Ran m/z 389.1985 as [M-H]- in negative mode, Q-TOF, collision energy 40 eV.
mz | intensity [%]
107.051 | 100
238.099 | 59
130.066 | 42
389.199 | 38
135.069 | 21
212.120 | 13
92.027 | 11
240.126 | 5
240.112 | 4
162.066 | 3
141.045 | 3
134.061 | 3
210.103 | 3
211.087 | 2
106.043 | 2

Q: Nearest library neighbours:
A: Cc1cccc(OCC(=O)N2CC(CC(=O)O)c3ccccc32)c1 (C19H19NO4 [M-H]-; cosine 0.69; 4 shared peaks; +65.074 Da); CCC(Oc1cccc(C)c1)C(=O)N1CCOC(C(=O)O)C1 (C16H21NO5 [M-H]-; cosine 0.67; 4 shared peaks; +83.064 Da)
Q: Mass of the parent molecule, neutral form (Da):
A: 390.2056
Q: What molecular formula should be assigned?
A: C23H26N4O2
Q: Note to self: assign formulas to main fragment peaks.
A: 240.112 C14H14N3O-, 238.099 C14H12N3O-, 212.120 C13H14N3-, 162.066 C8H8N3O-, 141.045 C9H5N2-, 130.066 C9H8N-, 107.051 C7H7O-
Q: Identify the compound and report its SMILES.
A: COc1cccc(CN(C)C(=O)Nc2c(C)c(C3CC3)nn2-c2ccccc2)c1
